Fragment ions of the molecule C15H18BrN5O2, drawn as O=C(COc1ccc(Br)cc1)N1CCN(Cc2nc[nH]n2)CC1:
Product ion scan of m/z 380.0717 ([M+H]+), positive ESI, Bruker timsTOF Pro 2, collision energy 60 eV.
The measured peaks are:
High (over 30%): [70.0664 [C4H8N+], 82.0413 [C3H4N3+], 82.0661 [C5H8N+], 97.0768 [C5H9N2+], 98.0843 [C5H10N2+], 99.0923 [C5H11N2+], 111.0671 [C4H7N4+], 123.0669 [C5H7N4+], 154.9498 [C6H4Br+], 184.9604 [C7H6BrO+]]
Mid (5 to 30%): [68.0507 [C4H6N+], 78.0474 [C6H6+], 83.0487 [C5H7O+], 84.0690 [C4H8N2+], 85.0529, 156.9650 [C6H6Br+]]
CCS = 180.0
